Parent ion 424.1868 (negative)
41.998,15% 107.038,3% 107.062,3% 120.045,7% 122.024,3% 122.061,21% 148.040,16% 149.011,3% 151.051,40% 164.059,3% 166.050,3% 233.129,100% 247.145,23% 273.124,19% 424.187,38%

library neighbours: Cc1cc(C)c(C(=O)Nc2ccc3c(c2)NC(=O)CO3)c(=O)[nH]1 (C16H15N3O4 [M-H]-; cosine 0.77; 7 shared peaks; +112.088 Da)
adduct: [M-H]-
candidate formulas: C18H33ClF5NS (-0.4 ppm), C15H31N5O7S (-0.8 ppm), C23H27N3O5 (-2.3 ppm), C26H29ClFNO (+4.5 ppm), C25H29FNO2P (+4.9 ppm); 61 CHNOPSFCl formulas within 5 ppm
formula: C23H27N3O5
precursor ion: C23H26N3O5-
smiles: O=C(Cn1c2c(c(=O)n(C3CCCCC3)c1=O)CCC2)Nc1ccc2c(c1)OCCO2
instrument: Orbitrap ID-X, MSn scans merged into one pseudo-MS2
collision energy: merged NCE 20/40/45/60
